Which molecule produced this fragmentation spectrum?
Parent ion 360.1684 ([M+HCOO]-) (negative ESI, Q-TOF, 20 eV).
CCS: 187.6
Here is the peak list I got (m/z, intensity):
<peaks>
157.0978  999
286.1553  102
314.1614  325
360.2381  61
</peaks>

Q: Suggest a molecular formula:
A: C16H21N5O2
Q: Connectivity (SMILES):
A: CCC1COCCN1C(=O)NCc1cn(-c2ccccc2)nn1
